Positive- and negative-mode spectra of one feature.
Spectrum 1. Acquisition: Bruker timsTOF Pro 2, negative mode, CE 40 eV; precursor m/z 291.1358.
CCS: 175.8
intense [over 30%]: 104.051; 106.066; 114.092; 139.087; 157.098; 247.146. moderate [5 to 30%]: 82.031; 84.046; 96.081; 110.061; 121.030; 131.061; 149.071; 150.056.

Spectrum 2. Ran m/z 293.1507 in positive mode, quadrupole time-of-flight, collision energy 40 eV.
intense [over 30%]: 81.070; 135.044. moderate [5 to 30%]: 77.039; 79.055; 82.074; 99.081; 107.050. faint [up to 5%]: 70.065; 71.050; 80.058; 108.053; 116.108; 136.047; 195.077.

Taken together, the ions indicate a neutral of 292.1431 from 291.1358 as [M-H]-, 292.1434 from 293.1507 as [M+H]+.
1. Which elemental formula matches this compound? C15H20N2O4
2. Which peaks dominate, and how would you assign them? from the [M-H]- precursor, 247.146 C14H19N2O2-, 157.098 C7H13N2O2-, 114.092 C6H12NO-, 106.066 C7H8N-, 104.051 C7H6N-
3. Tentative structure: O=C(NCc1ccc(C(=O)O)cc1)NC1CCCOCC1
